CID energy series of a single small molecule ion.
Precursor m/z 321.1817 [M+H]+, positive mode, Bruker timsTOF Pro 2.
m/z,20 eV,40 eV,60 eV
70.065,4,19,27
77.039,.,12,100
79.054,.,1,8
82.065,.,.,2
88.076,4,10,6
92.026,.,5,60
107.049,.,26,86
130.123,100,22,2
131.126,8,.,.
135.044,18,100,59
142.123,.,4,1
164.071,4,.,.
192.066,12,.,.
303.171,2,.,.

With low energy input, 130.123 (C7H16NO+) is the prominent product ion; with high energy input, 77.039 (C6H5+) is.
Fragments	192.066 C10H10NO3+, 135.044 C8H7O2+, 130.123 C7H16NO+, 107.049 C7H7O+, 92.026 C6H4O+, 88.076 C4H10NO+, 77.039 C6H5+, 70.065 C4H8N+
Formula	C17H24N2O4
Smiles	COc1cccc(C(=O)NCC(=O)N2CCC(OC(C)C)C2)c1
